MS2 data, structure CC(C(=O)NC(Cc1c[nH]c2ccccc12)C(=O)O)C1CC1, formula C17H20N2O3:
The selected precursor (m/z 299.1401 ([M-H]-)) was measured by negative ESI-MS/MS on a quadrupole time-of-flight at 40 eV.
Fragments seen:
- above 30% of base peak: 74.0235, 112.0763, 116.0498, 130.0656, 142.0661, 152.0722
- 5-30%: 108.0817, 126.0916, 128.0500, 157.0764, 159.0929, 170.0822, 203.0824
- below 5%: 124.0764, 138.0924, 168.0687, 186.0544, 253.1346
CCS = 173.6
